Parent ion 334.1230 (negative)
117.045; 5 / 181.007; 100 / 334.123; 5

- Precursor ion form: [M-H]-
- Neutral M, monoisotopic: 335.1304
- Formula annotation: C16H21N3O3S
- Annotation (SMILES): c1ccc(S(=O)(=O)NC(=O)NC2CCCCC2CC)cc1C#N
- MS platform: Orbitrap ID-X
- Energy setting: NCE 30
